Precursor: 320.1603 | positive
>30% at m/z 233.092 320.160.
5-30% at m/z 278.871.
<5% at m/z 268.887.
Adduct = [M+H]+
Candidate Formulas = C16H21N3O4 (-0.6 ppm), C16H27ClFNS (-2.0 ppm), C10H22N7O3P (+2.7 ppm), C11H24F3N3O2S (-3.5 ppm), C17H22FN3S (+3.7 ppm); 18 CHNOPSFCl formulas within 5 ppm
Formula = C16H21N3O4
Fragments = 233.092 C12H13N2O3+
Groups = amide; aniline nitrogen; benzene ring; morpholine
Smiles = Nc1cc(C(=O)N2CCOCC2)cc(C(=O)N2CCOCC2)c1
Name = 3,5-bis(4-morpholinylcarbonyl)phenylamine
Instrument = Orbitrap ID-X
Collision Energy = 20% (normalized)
